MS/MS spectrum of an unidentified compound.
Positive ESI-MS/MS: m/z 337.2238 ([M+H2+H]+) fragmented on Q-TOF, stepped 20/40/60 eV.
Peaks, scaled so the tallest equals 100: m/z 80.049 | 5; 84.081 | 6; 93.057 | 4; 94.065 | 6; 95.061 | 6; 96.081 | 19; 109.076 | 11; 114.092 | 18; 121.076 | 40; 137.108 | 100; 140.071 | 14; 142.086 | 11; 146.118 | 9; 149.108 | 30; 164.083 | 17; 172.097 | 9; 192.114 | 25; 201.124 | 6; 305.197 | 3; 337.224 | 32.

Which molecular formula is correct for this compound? C17H26N4O3
Output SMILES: CCc1onc(C)c1C(=O)N1CCN(C2CCCCNC2=O)CC1
